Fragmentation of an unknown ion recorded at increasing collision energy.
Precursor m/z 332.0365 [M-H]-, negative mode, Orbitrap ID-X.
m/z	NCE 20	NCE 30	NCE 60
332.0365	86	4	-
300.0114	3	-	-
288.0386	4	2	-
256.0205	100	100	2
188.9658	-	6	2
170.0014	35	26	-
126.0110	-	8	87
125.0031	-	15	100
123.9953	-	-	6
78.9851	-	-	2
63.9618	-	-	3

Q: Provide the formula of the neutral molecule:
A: C13H16ClNO5S
Q: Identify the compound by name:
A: 5-chloro-2-(2-cyclopropyl-2-methoxyethanesulfonamido)benzoic acid
Q: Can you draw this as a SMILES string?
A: COC(CS(=O)(=O)Nc1ccc(Cl)cc1C(=O)O)C1CC1
